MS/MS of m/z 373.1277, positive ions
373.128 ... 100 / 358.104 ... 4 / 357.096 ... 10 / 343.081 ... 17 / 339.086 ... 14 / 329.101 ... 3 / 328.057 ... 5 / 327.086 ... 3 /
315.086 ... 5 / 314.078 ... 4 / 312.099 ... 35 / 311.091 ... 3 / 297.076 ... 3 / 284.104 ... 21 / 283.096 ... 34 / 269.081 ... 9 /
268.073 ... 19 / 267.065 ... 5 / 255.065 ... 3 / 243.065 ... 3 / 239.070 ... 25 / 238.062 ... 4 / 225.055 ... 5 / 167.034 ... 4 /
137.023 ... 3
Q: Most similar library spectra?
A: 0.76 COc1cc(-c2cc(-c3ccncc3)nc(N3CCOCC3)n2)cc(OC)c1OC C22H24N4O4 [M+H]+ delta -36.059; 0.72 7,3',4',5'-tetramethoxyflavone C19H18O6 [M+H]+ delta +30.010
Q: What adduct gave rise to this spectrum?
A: [M+H]+
Q: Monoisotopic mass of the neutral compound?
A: 372.1209
Q: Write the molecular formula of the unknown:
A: C20H20O7
Q: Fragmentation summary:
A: 343.081 C18H15O7+; 339.086 C19H15O6+; 312.099 C18H16O5+; 284.104 C17H16O4+; 283.096 C17H15O4+
Q: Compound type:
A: Phenylpropanoids and polyketides > Flavonoids
Q: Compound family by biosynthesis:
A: Shikimates and Phenylpropanoids > Flavonoids
Q: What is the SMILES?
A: c1(OC)c(OC)cc(-c2cc(=O)c3c(OC)cc(OC)cc3o2)cc1OC
Q: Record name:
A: 5,7,3',4',5'-Pentamethoxyflavone
Q: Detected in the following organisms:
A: Neoraputia paraensis, Murraya paniculata and 2 more
Q: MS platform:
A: Orbitrap ID-X, MSn scans merged into one pseudo-MS2
Q: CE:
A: NCE 20/40/45/60 merged
